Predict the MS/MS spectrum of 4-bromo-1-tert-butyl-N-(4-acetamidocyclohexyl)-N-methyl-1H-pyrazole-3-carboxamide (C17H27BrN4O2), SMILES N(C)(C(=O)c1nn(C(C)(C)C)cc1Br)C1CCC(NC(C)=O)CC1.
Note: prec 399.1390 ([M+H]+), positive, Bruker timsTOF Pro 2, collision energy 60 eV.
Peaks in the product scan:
<5%: m/z 140.108 [C8H14NO+], 203.978 [C5H7BrN3O+]
5-30%: m/z 79.055 [C6H7+], 81.071 [C6H9+], 98.097 [C6H12N+]
>30%: m/z 172.935 [C4H2BrN2O+]
CCS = 186.1
